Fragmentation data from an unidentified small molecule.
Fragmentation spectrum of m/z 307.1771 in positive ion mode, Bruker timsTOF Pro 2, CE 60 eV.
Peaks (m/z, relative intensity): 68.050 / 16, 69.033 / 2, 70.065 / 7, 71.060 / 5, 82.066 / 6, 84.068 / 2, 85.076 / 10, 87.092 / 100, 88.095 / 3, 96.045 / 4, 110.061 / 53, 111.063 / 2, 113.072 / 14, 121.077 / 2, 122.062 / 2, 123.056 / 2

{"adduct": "[M+H]+", "neutral_mass": "306.1692", "precursor_ion": "C15H23N4O3+", "fragments": "113.072 C5H9N2O+, 110.061 C6H8NO+, 87.092 C4H11N2+, 85.076 C4H9N2+, 82.066 C5H8N+, 71.060 C3H7N2+, 70.065 C4H8N+, 68.050 C4H6N+", "formula": "C15H22N4O3", "rdbe": "7", "groups": "amide, urea, piperazine", "smiles": "O=C(NCC=C)N1CCN(C(=O)Cc2c(C)noc2C)CC1"}
